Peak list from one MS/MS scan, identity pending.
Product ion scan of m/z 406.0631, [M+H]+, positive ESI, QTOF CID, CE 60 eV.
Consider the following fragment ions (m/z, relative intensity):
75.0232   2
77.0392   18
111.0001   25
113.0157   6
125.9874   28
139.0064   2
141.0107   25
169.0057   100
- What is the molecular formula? C18H16ClN3O4S
- 2D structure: O=C(Nc1nc(-c2ccc(OC)c(OC)c2)ns1)c1ccc(OC)c(Cl)c1
